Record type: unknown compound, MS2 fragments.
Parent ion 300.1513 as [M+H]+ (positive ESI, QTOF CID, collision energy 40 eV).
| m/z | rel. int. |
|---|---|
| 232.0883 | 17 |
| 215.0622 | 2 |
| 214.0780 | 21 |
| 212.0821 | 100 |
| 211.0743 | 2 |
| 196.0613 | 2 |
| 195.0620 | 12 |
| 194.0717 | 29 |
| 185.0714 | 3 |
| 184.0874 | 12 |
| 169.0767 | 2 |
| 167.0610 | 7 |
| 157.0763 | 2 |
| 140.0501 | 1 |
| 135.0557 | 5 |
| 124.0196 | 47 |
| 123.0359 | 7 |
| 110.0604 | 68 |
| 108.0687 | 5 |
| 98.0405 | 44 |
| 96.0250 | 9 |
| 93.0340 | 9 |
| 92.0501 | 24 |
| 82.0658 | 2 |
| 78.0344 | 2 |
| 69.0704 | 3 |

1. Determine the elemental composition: C17H18FN3O
2. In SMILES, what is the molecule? O=C(Nc1cccc(NC2CCCC2)c1)c1ccncc1F
